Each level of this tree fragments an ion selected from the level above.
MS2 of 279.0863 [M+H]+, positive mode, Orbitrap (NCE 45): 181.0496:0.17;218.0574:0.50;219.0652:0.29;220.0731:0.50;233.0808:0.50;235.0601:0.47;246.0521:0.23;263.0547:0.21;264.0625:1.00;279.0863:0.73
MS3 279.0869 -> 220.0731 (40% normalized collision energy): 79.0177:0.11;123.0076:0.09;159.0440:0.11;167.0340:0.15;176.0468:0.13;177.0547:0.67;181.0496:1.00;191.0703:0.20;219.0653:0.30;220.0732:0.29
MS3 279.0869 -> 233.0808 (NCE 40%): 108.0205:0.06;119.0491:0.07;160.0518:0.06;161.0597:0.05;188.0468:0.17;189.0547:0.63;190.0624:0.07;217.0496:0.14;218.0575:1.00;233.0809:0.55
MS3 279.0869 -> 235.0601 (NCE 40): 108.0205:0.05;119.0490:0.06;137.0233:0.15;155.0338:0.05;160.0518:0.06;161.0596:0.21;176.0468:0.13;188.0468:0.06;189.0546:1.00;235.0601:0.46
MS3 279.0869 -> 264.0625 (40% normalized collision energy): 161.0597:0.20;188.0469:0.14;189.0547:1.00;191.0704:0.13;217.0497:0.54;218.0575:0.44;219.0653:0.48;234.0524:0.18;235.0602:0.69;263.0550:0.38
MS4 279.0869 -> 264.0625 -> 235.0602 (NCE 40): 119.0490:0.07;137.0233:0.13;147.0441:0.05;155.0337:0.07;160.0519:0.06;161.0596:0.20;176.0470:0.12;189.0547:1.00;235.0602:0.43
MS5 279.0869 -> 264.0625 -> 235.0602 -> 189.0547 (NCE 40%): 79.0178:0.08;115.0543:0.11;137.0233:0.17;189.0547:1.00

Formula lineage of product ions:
C14H15O6+ -(C2H3O2)-> C12H12O4+
C14H15O6+ -(CH2O2)-> C13H13O4+
C14H15O6+ -(C2H4O)-> C12H11O5+
C14H15O6+ -(CH3)-> C13H12O6+ -(CHO)-> C12H11O5+ -(CH2O2)-> C11H9O3+
1. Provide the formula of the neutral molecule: C14H14O6
2. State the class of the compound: Benzopyrans / 1-benzopyrans
3. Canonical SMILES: COc1cc(OC)c2c(=O)cc(CCC(=O)O)oc2c1
